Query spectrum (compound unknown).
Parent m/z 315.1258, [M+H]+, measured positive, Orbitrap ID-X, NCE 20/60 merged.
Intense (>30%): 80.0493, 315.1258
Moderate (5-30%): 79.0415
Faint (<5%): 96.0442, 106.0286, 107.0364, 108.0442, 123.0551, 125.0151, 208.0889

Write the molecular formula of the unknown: C18H19ClN2O
Compound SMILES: O=C(c1ccncc1)N1CCCCC(c2ccc(Cl)cc2)C1
